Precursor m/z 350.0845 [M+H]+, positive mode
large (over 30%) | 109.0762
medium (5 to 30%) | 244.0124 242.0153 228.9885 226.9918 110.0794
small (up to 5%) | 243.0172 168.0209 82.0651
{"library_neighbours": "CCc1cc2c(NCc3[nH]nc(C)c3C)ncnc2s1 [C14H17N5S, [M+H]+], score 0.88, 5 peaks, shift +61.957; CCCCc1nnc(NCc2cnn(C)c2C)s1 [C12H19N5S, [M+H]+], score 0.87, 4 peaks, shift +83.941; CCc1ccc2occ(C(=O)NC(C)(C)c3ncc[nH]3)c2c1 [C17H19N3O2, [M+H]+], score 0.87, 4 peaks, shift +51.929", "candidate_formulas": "C11H19Cl2F2N3O3 (+0.2 ppm), C15H16ClN5OS (+2.3 ppm), C13H12FN7O2S (+4.3 ppm), C12H14ClF2N5O3 (+5.4 ppm), C12H19F4NO2S2 (-6.0 ppm); 99 CHNOPSFCl formulas within 10 ppm", "formula": "C15H16ClN5OS", "precursor_ion": "C15H17ClN5OS+", "smiles": "COc1ccc(Cl)cc1-c1nnc(SCCc2ccnn2C)[nH]1", "instrument": "Bruker timsTOF Pro 2", "collision_energy": "40 eV", "ccs": "176.8"}
